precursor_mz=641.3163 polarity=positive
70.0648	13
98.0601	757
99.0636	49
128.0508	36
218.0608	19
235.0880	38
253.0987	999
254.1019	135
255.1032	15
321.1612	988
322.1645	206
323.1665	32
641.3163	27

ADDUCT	[2M+H]+
FORMULA	C17H21FN2O3
FRAGMENTS	321.1612 C17H22FN2O3+, 253.0987 C12H14FN2O3+, 98.0601 C5H8NO+
SMILES	O=C1CCCC(C(=O)Nc2ccc(F)cc2OC2CCCC2)N1
INSTRUMENT	Bruker timsTOF Pro 2
COLLISION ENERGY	stepped 20/40/60 eV
CCS	240.2
